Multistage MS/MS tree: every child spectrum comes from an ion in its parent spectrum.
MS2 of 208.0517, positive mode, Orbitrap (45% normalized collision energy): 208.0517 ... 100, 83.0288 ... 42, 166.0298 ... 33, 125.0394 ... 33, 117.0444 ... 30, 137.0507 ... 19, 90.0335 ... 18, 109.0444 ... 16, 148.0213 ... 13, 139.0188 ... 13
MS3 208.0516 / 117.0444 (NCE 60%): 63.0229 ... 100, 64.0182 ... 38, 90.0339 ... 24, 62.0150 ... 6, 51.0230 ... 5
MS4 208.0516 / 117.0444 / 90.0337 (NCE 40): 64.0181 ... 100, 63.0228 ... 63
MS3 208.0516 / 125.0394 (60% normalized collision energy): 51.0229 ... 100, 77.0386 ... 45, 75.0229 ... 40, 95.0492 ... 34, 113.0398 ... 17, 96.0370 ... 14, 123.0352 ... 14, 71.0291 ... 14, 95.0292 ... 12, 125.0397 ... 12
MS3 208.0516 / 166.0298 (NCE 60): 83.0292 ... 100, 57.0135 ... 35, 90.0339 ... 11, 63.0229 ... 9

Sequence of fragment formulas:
C9H7FN3O2+, minus C2HN3O gives C7H6FO+
C9H7FN3O2+, minus CH2N2 gives C8H5FNO2+
- Which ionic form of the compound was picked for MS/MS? [M+H]+
- Elemental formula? C9H6FN3O2
- Predicted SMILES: O=C(O)c1ccc(-n2cncn2)c(F)c1
- Molecule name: 3-fluoro-4-(1H-1,2,4-triazol-1-yl)benzoic acid
